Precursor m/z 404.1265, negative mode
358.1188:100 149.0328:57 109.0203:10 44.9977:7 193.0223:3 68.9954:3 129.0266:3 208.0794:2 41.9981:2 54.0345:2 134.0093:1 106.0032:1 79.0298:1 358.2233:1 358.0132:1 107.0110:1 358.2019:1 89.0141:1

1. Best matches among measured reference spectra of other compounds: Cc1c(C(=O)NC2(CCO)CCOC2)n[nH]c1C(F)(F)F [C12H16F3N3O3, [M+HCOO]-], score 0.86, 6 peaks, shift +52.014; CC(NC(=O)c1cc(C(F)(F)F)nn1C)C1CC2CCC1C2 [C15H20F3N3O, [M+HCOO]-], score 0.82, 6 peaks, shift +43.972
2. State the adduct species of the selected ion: [M+HCOO]-
3. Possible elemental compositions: C16H20F3N3OS (+1.1 ppm), C11H18FN9O2S (-1.5 ppm), C13H18F5N3O3 (+4.1 ppm), C17H23ClFNO4 (-4.6 ppm); 42 CHNOPSFCl formulas within 5 ppm
4. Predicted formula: C16H20F3N3OS
5. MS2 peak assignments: 149.0328 C5H4F3N2-; 109.0203 C5H2FN2-
6. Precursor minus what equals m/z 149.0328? C12H17NO3S
7. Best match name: Penthiopyrad
8. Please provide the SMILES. CC(C)CC(C)c1sccc1NC(=O)c1cn(C)nc1C(F)(F)F
9. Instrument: Orbitrap ID-X
10. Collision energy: stepped or merged NCE 15/20/60
